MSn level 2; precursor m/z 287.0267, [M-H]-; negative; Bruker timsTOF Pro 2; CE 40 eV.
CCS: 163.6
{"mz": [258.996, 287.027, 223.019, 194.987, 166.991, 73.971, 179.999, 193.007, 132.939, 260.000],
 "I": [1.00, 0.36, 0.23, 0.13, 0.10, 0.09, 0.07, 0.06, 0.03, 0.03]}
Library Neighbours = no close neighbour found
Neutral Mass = 288.0335
Candidate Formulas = C11H13ClN2O3S (+1.5 ppm), C10H15Cl2FO4 (+2.9 ppm), C12H6ClFN6 (+4.6 ppm), C7H11F2N2O6P (+5.9 ppm), C9H12ClF3N2OS (+10.0 ppm); 58 CHNOPSFCl formulas within 10 ppm
Formula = C11H13ClN2O3S
Fragments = 258.996 C9H8ClN2O3S-, 223.019 C9H7N2O3S-, 194.987 C7H3N2O3S-
Smiles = O=C(c1snc(O)c1Cl)N1CCOCC12CCC2
